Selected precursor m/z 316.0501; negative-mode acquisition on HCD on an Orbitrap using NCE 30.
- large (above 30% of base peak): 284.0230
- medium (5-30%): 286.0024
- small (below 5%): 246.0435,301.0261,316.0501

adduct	[M-H]-
neutral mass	317.0567
candidate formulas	C10H15ClF3N3OS (-0.8 ppm), C8H11F4N5O2S (+1.3 ppm), C15H12ClN3O3 (+2.1 ppm), C14H17Cl2NO3 (-3.7 ppm); 32 CHNOPSFCl formulas within 5 ppm
formula	C15H12ClN3O3
smiles	c12cccnc1nc(-c1cc(Cl)c(OC)c(NC(C)=O)c1)o2
